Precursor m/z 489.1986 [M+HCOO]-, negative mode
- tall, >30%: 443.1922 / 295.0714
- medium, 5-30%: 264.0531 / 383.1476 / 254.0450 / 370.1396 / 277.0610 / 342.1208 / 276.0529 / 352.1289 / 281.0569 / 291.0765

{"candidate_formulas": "C17H29ClN8O4 (+0.8 ppm), C22H28N4O6 (-1.1 ppm), C21H31F2N2O4P (+3.3 ppm), C15H33N4O9P (+4.2 ppm); 79 CHNOPSFCl formulas within 5 ppm", "formula": "C22H28N4O6", "fragments": "443.1922 C22H27N4O6-, 370.1396 C19H20N3O5-, 352.1289 C19H18N3O4-, 295.0714 C16H11N2O4-, 291.0765 C17H11N2O3-, 281.0569 C15H9N2O4-, 277.0610 C16H9N2O3-, 254.0450 C14H8NO4-", "groups": "ketone, phenol, alcohol, secondary amine, aniline nitrogen, benzene ring", "smiles": "O=C1c2c(O)ccc(O)c2C(=O)c2c(NCCNCCO)ccc(NCCNCCO)c21", "name": "mitoxantrone", "instrument": "Orbitrap ID-X", "collision_energy": "NCE 15/20/60 merged"}
